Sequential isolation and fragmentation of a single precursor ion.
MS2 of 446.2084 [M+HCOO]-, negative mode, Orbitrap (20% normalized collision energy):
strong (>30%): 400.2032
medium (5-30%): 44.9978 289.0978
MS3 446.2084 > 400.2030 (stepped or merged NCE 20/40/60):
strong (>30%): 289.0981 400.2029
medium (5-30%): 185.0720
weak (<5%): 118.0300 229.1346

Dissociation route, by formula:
C26H28N3O4- -(CH2O2)-> C25H26N3O2-
{"formula": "C25H27N3O2", "smiles": "Cc1nc2ccccc2cc1C(=O)NC1CC2(CCN(C)CC2)Oc2ccccc21"}
